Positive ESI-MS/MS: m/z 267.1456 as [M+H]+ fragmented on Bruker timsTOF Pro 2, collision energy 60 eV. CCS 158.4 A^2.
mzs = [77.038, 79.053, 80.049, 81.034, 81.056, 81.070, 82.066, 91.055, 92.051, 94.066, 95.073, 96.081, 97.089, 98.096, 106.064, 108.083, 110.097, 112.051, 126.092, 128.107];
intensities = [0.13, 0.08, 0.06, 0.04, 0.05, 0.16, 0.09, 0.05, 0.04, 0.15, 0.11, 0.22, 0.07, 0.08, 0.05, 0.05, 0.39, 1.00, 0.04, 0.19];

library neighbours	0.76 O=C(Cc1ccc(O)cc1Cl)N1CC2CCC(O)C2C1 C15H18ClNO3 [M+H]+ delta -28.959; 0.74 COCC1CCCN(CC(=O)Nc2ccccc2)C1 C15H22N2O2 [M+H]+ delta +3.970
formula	C12H18N4O3
precursor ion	C12H19N4O3+
groups	amide; piperidine
name	rac-1-{2-[(4aR,7aS)-octahydrofuro[3,4-b]pyridin-1-yl]-2-oxoethyl}-4-methyl-4,5-dihydro-1H-1,2,4-triazol-5-one
smiles	Cn1cnn(CC(=O)N2CCCC3COCC32)c1=O
